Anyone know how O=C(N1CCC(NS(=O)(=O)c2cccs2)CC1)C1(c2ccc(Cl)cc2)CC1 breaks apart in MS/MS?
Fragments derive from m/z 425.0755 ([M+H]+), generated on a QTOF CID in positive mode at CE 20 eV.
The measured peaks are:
115.0546, 2
116.0626, 2
151.0315, 100
179.0263, 68
220.0523, 5
247.0576, 2
262.0995, 11
397.0799, 4
425.0764, 92
Collision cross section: 196.5
